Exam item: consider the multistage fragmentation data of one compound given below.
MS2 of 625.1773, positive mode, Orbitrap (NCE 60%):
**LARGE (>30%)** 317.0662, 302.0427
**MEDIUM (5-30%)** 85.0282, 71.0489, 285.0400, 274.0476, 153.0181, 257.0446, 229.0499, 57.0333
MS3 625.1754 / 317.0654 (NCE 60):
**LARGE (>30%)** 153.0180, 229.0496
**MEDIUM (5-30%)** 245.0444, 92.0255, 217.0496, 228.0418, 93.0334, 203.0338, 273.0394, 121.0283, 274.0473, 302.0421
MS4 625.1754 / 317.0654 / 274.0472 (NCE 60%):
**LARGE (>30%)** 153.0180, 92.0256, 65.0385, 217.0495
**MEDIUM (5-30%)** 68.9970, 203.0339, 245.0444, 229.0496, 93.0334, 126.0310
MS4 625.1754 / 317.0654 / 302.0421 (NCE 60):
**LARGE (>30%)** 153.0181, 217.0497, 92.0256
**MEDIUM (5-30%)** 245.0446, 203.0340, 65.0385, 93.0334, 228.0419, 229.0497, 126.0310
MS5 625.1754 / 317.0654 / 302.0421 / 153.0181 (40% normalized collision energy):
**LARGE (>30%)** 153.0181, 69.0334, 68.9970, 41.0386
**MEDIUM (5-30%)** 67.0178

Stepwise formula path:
C28H33O16+, minus C12H20O9 gives C16H13O7+, minus C2H3O gives C14H10O6+
C28H33O16+, minus C12H20O9 gives C16H13O7+, minus CH3 gives C15H10O7+, minus C8H5O3 gives C7H5O4+
adduct	[M+H]+
formula	C28H32O16
smiles	Oc1cc(O)c2c(=O)c(OC3OC(COC4OC(C)C(O)C(O)C4O)C(O)C(O)C3O)c(-c3ccc(O)c(OC)c3)oc2c1
